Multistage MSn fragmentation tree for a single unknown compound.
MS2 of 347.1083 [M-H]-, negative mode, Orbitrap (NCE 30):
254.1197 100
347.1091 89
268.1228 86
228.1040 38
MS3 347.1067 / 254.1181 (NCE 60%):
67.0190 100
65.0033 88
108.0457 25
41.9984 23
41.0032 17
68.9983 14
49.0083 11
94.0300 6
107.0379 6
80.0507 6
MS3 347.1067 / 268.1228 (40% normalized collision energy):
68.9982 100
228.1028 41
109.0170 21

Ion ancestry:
C17H19N2O4S-, minus CH3NO2S gives C16H16NO2-
What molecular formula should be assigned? C17H20N2O4S. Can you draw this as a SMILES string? CNS(=O)(=O)c1cc(C(=O)N2CCC(c3ccccc3C)C2)co1.
